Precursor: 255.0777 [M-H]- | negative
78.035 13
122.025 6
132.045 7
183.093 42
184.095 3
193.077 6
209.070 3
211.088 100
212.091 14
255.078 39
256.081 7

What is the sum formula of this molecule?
C14H12N2O3
SMILES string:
Cc1cccc(C(=O)O)c1NC(=O)c1ccncc1
Chemical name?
3-methyl-2-(pyridine-4-amido)benzoic acid
Which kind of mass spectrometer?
Bruker timsTOF Pro 2
Which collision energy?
20 eV
CCS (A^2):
156.0
